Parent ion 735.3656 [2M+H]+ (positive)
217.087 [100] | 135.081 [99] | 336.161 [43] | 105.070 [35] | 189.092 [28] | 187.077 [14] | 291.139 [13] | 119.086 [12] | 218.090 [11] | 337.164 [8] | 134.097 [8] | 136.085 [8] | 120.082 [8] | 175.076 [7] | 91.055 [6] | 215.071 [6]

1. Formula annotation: C22H25NO4
2. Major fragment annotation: 336.161 C21H22NO3+; 291.139 C20H19O2+; 217.087 C13H13O3+; 189.092 C12H13O2+; 187.077 C12H11O2+; 135.081 C9H11O+; 119.086 C9H11+; 105.070 C8H9+
3. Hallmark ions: 91.055 = benzyl/tropylium
4. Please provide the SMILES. COCc1ccc(CNC(=O)C2CC23CCOc2ccc(OC)cc23)cc1
5. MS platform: Bruker timsTOF Pro 2
6. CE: 60 eV
7. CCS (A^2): 269.4
